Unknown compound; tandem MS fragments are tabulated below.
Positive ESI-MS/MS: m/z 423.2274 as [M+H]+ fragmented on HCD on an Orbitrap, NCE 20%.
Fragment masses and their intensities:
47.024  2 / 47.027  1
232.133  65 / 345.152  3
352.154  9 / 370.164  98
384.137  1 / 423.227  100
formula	C25H30N2O4
smiles	O=C(COc1ccccc1)N1CCCC(COc2ccc(C(=O)N3CCCC3)cc2)C1
name	2-PHENOXY-1-(3-{[4-(PYRROLIDINE-1-CARBONYL)PHENOXY]METHYL}PIPERIDIN-1-YL)ETHAN-1-ONE
